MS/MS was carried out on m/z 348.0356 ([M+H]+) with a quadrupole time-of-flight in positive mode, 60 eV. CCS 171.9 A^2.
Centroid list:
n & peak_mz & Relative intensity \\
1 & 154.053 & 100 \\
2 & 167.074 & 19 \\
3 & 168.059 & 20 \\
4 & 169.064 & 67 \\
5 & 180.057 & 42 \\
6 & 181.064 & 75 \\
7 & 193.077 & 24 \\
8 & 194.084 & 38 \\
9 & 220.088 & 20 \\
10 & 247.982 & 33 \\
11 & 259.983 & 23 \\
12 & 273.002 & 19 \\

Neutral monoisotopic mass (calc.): 347.0269
How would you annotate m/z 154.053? C10H6N2+
Which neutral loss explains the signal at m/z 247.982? C5H8O2
Neutral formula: C15H14BrN3O2
RDB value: 10
Key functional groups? alcohol, aniline nitrogen, nitrile, benzene ring, pyridine, aryl bromide
In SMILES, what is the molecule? N#Cc1cnc2c(Br)cccc2c1NCC1(O)CCOC1
